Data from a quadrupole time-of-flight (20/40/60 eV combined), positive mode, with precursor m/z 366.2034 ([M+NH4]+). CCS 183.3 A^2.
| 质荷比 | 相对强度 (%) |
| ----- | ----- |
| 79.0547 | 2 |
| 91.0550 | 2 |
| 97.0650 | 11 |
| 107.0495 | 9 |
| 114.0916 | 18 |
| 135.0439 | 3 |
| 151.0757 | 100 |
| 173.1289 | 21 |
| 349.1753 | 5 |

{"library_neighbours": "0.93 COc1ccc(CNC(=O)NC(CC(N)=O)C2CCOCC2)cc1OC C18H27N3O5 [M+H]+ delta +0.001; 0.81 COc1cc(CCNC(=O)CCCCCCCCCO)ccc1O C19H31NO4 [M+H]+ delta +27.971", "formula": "C19H20N6O", "fragments": "151.0757 C7H9N3O+; 114.0916 C6H12NO+; 97.0650 C6H9O+", "groups": "amide; benzene ring; piperidine; pyrazole; pyrimidine", "smiles": "O=C(NC1CCN(c2ncccn2)CC1)c1cnn(-c2ccccc2)c1"}
